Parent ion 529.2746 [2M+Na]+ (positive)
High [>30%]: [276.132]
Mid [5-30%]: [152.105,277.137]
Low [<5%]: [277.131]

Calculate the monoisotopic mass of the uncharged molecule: 253.1426
Which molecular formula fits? C12H19N3O3
Anyone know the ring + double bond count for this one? 5
Which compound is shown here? 3-[(2-hydroxycyclopentyl)methyl]-3-methyl-1-[(1,2-oxazol-3-yl)methyl]urea
Q: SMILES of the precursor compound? CN(CC1CCCC1O)C(=O)NCc1ccon1
Instrument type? Bruker timsTOF Pro 2
Which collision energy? stepped 20/40/60 eV
CCS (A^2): 225.8
